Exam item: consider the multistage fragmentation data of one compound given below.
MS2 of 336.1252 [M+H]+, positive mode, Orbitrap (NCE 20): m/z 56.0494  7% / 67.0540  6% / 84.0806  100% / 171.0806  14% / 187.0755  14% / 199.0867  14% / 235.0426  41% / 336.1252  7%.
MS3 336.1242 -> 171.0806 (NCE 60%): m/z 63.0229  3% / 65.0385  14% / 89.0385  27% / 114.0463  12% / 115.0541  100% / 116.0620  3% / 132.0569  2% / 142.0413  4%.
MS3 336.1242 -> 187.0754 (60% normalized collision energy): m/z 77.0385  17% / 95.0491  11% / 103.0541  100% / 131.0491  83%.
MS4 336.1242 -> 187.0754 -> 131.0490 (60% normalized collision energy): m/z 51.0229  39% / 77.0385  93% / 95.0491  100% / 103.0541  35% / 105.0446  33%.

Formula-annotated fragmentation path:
C17H22NO4S+ -(C5H11NO3S)-> C12H11O+
formula	C17H21NO4S
smiles	CCOc1ccc2cc(S(=O)(=O)NCC3CCCO3)ccc2c1
